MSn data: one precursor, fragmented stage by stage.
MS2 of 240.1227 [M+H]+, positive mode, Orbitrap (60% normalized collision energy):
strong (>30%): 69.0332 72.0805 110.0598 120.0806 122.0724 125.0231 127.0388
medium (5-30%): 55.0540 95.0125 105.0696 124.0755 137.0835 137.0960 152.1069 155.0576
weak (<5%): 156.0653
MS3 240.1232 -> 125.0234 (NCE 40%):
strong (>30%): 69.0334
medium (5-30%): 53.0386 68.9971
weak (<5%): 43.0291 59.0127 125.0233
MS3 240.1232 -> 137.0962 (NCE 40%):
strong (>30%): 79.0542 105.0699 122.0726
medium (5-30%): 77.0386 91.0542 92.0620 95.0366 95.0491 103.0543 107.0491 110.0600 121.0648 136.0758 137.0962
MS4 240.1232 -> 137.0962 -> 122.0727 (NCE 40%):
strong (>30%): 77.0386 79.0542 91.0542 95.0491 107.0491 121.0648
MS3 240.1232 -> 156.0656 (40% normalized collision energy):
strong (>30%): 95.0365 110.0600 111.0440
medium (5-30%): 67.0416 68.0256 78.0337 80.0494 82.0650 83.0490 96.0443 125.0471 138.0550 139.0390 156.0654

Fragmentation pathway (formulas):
C12H18NO4+ -(C6H13NO)-> C6H5O3+
C12H18NO4+ -(C3H5NO3)-> C9H13O+ -(CH3)-> C8H10O+
C12H18NO4+ -(C5H8O)-> C7H10NO3+
FORMULA	C12H17NO4
CLASS	Pyranones and derivatives
SMILES	COc1cc(C(NC(C)=O)C(C)C)oc(=O)c1
NAME	Campyrone C
